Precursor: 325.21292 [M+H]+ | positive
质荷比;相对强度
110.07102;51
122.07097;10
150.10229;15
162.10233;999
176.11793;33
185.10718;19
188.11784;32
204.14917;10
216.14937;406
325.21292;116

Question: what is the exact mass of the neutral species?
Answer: 324.2062
Question: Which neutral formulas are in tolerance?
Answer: C18H24N6 (-1.9 ppm), C16H33ClO4 (-3.4 ppm), C12H29ClN6O2 (+4.9 ppm); 11 CHNOPSFCl formulas within 5 ppm
Question: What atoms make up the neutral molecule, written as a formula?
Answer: C18H24N6
Question: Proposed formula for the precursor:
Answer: C18H25N6+
Question: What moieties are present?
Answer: piperidine, pyrimidine
Question: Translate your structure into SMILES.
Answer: Cc1cc(NC2CCN(c3ncnc4c3CCCC4)CC2)ncn1
Question: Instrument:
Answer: Orbitrap ID-X
Question: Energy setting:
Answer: 45% (normalized)
